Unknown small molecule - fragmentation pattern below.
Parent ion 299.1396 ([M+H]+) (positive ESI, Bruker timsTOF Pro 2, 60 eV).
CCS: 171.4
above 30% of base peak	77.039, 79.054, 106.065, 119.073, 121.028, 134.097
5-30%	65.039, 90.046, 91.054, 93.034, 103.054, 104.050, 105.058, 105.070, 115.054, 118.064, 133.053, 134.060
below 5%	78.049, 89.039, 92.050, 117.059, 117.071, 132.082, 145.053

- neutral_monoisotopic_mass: 298.1317
- Ion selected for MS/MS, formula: C17H19N2O3+
- Annotated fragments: 134.097 C9H12N+; 119.073 C8H9N+; 106.065 C7H8N+; 79.054 C6H7+; 77.039 C6H5+
- Which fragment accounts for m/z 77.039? C6H5+
- The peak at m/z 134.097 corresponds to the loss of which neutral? C8H7NO3
- Which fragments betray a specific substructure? 91.054 = benzyl/tropylium; 77.039 = phenyl
- State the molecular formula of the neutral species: C17H18N2O3
- Sum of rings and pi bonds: 10
- Notes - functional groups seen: amide; benzene ring
- Can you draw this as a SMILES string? CCc1cccc(NC(=O)COc2ccccc2C(N)=O)c1
